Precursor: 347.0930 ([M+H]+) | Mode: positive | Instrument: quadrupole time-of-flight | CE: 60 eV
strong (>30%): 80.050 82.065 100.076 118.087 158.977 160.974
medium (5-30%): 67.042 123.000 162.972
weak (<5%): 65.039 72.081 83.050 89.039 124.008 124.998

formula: C15H20Cl2N2O3
smiles: C1(O)CC(CO)N(C(=O)NCC(C)c2c(Cl)cccc2Cl)C1
